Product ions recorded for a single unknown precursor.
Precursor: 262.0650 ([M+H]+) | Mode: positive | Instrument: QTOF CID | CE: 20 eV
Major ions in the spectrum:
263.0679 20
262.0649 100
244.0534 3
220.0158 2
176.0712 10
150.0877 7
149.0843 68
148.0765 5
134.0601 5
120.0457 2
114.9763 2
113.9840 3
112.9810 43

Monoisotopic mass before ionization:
261.0572
Q: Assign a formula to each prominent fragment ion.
176.0712 C10H10NO2+; 149.0843 C9H11NO+; 112.9810 C3HN2OS+
Deduce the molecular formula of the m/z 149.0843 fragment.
C9H11NO+
Composition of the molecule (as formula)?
C12H11N3O2S
Resolved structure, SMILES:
CC1COc2ccccc2N1C(=O)c1cnsn1
Which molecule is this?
3-methyl-4-(1,2,5-thiadiazole-3-carbonyl)-3,4-dihydro-2H-1,4-benzoxazine
